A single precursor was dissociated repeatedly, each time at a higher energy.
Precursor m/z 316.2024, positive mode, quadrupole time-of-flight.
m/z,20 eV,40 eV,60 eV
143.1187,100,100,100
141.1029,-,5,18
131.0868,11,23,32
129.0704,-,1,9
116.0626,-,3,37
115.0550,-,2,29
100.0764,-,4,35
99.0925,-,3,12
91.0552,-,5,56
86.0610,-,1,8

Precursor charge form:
[M+H]+
Assign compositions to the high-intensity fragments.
143.1187 C7H15N2O+; 141.1029 C7H13N2O+; 131.0868 C10H11+; 116.0626 C9H8+; 115.0550 C9H7+; 100.0764 C5H10NO+; 99.0925 C5H11N2+; 91.0552 C7H7+
Neutral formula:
C18H25N3O2
Please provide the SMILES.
O=C(NCc1ccc(C2CC2)cc1)N1CCN2CCOCC2C1
